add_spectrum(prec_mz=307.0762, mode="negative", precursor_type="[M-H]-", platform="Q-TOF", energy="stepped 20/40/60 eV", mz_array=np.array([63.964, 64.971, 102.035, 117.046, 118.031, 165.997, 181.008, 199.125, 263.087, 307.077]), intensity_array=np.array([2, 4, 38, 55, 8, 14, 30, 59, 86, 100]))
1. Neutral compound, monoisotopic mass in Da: 308.0831
2. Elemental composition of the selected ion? C14H15N2O4S-
3. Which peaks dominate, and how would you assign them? 263.087 C13H15N2O2S-, 181.008 C7H5N2O2S-, 165.997 C7H4NO2S-, 102.035 C7H4N-, 64.971 HO2S-
4. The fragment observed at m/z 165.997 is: C7H4NO2S-
5. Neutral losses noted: CO2 (carbon dioxide) to 263.087
6. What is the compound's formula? C14H16N2O4S
7. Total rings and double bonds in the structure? 8
8. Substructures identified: carboxylic acid, nitrile, sulfonamide, benzene ring, pyrrolidine
9. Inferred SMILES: N#Cc1ccccc1S(=O)(=O)N1CCCC1CCC(=O)O
